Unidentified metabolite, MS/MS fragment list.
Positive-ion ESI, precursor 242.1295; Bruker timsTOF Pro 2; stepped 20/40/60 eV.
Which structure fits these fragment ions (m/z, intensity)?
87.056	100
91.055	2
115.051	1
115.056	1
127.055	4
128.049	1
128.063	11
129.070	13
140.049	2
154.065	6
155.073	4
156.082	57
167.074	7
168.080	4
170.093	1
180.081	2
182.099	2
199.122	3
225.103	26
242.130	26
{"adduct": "[M+H-H2O]+", "fragments": "87.056 C3H7N2O+", "formula": "C14H17N3O2", "smiles": "o1cccc1CNC(=O)NCCNc1ccccc1", "name": "3-[(furan-2-yl)methyl]-1-[2-(phenylamino)ethyl]urea"}
